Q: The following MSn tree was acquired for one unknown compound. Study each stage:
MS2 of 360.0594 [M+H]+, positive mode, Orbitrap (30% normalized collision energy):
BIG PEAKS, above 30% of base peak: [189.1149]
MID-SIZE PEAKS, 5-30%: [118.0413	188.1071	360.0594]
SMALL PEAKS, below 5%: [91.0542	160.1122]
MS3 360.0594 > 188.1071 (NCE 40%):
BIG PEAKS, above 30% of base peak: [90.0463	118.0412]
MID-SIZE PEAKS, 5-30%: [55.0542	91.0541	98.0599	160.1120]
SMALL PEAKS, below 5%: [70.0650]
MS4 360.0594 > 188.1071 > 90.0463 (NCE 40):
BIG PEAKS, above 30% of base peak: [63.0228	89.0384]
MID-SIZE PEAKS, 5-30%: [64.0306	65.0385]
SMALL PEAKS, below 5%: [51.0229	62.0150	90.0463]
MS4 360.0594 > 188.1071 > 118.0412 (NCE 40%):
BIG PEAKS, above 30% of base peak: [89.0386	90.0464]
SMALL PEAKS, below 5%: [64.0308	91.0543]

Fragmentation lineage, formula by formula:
C18H19BrNO2+ -(C6H5BrO)-> C12H14NO+ -(C5H8NO)-> C7H6+
C18H19BrNO2+ -(C6H5BrO)-> C12H14NO+ -(C4H8N)-> C8H6O+
Formula: C18H18BrNO2
Smiles: O=C(c1ccc(COc2ccc(Br)cc2)cc1)N1CCCC1
Name: 1-{4-[(4-bromophenoxy)methyl]benzoyl}pyrrolidine
